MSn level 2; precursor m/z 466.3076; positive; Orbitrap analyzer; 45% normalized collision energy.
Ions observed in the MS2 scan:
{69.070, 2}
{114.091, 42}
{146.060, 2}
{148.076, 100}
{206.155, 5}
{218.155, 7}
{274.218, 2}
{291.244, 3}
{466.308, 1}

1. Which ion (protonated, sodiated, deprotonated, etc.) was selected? [M+H]+
2. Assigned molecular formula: C28H39N3O3
3. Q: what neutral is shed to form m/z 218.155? C14H20N2O2
4. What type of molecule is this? Organoheterocyclic compounds > Piperidines > Phenylpiperidines
5. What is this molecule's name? JDTic
6. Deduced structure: CC(C)C(CN1CCC(C)(c2cccc(O)c2)C(C)C1)NC(=O)C1Cc2ccc(O)cc2CN1
